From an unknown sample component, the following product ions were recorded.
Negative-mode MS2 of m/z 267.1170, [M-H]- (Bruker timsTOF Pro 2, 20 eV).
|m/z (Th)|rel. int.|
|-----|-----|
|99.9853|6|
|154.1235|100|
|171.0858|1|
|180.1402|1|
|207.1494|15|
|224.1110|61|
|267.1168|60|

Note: [M-H]- assumed; M = 267.1170 + 1.0073 = 268.1243 Da.
The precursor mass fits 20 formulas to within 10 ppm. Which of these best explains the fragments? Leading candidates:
C13H20N2O2S -1.0 ppm, 87%
C11H14F2N6 -2.0 ppm, 1%
C10H18F2N2O4 +3.0 ppm, 58%
C10H21FN2O3S -5.3 ppm, 56%
C13H17FN2O3 +7.3 ppm, 54%
Fragment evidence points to C13H20N2O2S; deviation -1.0 ppm, 5 rings plus double bonds.
Which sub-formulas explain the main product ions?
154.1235 C9H16NO-, loss of C4H3NOS
99.9853 C3H2NOS-, loss of C10H17NO
Bond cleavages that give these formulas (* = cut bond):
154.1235 *NC(=O)C1CC(C(C)(C)C)C1
99.9853 *c1csc(=O)[nH]1
Confirmed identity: 3-tert-butyl-N-[(2-oxo-2,3-dihydro-1,3-thiazol-4-yl)methyl]cyclobutane-1-carboxamide, C13H20N2O2S, CC(C)(C)C1CC(C(=O)NCc2csc(=O)[nH]2)C1
